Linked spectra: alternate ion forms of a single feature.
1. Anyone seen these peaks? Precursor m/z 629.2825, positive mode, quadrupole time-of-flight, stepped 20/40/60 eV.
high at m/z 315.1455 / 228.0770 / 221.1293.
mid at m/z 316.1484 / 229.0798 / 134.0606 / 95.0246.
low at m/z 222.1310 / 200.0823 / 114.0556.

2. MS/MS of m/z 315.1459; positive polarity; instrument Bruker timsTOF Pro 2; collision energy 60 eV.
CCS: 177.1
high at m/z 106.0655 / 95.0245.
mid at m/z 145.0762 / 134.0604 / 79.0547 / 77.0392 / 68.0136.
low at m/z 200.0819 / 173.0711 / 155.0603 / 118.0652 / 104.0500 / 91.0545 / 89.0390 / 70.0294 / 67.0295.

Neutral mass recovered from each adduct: 314.1376 from 629.2825 as [2M+H]+; 314.1386 from 315.1459 as [M+H]+.
Formula: C16H18N4O3
Fragments: from the [M+H]+ precursor, 145.0762 C9H9N2+, 134.0604 C8H8NO+, 106.0655 C7H8N+, 95.0245 C4H3N2O+, 77.0392 C6H5+
Smiles: Cc1ccc(NC(=O)c2cnc[nH]2)cc1C(=O)N1CCOCC1
Name: N-[4-methyl-3-(morpholine-4-carbonyl)phenyl]-1H-imidazole-5-carboxamide
